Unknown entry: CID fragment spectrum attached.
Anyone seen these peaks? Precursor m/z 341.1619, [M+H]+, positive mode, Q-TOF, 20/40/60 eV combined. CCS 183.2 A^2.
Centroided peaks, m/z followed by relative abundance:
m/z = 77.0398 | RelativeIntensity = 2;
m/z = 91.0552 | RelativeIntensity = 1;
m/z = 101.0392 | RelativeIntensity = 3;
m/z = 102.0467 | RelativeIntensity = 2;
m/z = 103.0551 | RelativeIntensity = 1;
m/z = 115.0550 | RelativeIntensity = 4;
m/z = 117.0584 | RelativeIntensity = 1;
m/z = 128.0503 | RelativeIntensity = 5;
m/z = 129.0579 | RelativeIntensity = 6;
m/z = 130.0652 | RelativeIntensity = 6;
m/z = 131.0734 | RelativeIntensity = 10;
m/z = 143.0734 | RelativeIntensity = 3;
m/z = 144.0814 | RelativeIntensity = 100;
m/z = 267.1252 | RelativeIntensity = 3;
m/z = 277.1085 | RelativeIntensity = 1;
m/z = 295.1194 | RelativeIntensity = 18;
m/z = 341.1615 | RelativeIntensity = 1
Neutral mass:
340.1535
Write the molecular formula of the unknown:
C18H20N4O3
Anyone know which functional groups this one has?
ester; amide; aniline nitrogen; benzene ring; pyrazole; alkyne
Structure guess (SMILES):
C#Cc1cccc(N(C)CC(=O)Nc2c(C(=O)OCC)cnn2C)c1
